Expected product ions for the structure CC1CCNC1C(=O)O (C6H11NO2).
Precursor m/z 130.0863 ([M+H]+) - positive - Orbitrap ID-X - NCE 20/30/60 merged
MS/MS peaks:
130.0860; 202 C6H12NO2+
84.0804; 999 C5H10N+
82.0648; 42 C5H8N+
69.0570; 97 C4H7N+
68.0492; 49 C4H6N+
67.0539; 50 C5H7+
57.0696; 28 C4H9+
56.0493; 30 C3H6N+
55.0540; 102 C4H7+
42.0337; 55 C2H4N+
